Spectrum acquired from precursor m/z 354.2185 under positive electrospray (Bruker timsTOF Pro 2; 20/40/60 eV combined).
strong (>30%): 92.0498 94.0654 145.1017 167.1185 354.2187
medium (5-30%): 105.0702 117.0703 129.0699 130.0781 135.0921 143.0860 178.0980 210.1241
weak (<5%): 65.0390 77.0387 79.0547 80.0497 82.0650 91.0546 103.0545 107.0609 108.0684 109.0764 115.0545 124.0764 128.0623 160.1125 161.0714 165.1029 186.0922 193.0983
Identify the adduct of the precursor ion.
[M+H]+
What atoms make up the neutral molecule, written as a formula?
C21H27N3O2
Inferred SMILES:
COCCN(Cc1cccnc1)C(=O)NC1CCCc2ccc(C)cc21
